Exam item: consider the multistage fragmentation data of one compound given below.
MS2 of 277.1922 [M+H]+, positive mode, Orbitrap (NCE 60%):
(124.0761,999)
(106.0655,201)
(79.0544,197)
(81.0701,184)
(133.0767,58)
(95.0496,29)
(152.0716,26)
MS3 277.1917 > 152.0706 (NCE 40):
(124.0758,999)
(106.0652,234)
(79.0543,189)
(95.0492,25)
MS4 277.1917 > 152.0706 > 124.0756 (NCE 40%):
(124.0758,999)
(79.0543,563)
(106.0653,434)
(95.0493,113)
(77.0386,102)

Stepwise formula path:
C16H25N2O2+ -(C8H15N)-> C8H10NO2+ -(CO)-> C7H10NO+
Formula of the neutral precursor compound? C16H24N2O2
SMILES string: n1cc(C)cc(C)c1C(=O)NC1CCCCC1OCC
